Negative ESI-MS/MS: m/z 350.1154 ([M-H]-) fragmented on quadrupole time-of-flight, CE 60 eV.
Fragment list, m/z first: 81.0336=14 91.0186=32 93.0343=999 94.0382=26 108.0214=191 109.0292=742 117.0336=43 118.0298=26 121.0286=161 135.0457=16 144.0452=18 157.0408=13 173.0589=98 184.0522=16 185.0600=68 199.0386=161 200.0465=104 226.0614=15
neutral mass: 351.1219
precursor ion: C19H16N3O4-
formula: C19H17N3O4
smiles: c1cccc2c1OC(C(=O)Nc1cc(-c3ccccc3OC)n[nH]1)CO2
